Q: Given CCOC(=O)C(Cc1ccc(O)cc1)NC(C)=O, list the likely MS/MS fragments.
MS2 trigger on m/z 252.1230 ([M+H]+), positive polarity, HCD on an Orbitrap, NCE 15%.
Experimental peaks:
136.075 → 41, 178.086 → 100, 193.086 → 6, 206.081 → 12, 210.112 → 20, 252.123 → 3
